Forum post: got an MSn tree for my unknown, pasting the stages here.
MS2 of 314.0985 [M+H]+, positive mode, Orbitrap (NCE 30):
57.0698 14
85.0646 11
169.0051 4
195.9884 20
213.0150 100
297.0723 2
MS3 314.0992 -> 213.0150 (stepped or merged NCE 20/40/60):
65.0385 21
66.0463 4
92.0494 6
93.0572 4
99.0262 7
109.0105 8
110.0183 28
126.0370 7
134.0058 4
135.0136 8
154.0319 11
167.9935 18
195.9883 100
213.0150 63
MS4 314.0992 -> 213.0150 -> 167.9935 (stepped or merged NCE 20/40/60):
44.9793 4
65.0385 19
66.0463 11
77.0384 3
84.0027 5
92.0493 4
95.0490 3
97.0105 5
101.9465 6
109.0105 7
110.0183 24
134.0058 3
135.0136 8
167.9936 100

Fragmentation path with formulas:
C13H20N3O2S2+ -(C5H11NO)-> C8H9N2OS2+ -(CH3NO)-> C7H6NS2+
FORMULA	C13H19N3O2S2
SMILES	C(C)(C)CC(=O)NC(=S)Nc1sc(C)c(C)c1C(N)=O
